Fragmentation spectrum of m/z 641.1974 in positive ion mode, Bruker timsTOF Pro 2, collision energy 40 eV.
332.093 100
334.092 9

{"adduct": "[2M+Na]+", "formula": "C15H19NO4S", "precursor_ion": "C30H38N2NaO8S2+", "smiles": "Cc1cc2cc(C(=O)NC(C)CS(C)(=O)=O)oc2cc1C", "name": "N-(1-methanesulfonylpropan-2-yl)-5,6-dimethyl-1-benzofuran-2-carboxamide"}
